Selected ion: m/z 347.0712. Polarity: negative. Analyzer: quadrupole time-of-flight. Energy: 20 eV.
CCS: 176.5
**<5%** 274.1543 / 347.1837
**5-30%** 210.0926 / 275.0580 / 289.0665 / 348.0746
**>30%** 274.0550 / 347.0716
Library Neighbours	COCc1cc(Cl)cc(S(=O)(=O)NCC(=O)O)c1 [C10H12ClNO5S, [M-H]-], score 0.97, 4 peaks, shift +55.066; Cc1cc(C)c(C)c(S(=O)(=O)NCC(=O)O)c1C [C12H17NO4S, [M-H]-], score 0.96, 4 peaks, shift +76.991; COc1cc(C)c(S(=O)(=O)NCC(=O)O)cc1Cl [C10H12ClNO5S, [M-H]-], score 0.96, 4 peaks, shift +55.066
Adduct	[M-H]-
Candidate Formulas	C16H16N2O5S (+1.4 ppm), C17H18ClN2O2P (-2.8 ppm), C17H17O6P (+6.3 ppm), C10H16ClF3N4O4 (-7.9 ppm); 114 CHNOPSFCl formulas within 10 ppm
Formula	C16H16N2O5S
Rdbe	10
Smiles	O=S(=O)(NCC(=O)O)c1cccc(NC(=O)c2ccccc2C)c1
